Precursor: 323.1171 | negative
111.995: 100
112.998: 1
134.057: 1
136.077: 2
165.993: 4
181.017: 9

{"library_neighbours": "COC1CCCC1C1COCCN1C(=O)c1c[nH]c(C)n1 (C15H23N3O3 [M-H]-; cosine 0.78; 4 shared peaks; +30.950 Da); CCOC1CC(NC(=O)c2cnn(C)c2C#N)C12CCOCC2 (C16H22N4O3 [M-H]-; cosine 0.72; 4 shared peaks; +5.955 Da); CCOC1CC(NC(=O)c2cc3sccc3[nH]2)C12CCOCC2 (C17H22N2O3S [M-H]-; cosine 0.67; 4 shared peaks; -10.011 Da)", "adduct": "[M-H]-", "candidate_formulas": "C16H21ClN2O3 (+0.9 ppm), C14H20N4O3S (-3.8 ppm), C13H20F3N2O2P (+9.0 ppm); 48 CHNOPSFCl formulas within 10 ppm", "formula": "C16H21ClN2O3", "smiles": "C1COCCC12C(NC(=O)c1ccncc1Cl)CC2OCC", "name": "3-chloro-N-[(1R,3R)-3-ethoxy-7-oxaspiro[3.5]nonan-1-yl]pyridine-4-carboxamide", "instrument": "Bruker timsTOF Pro 2", "collision_energy": "40 eV", "ccs": "177.2"}
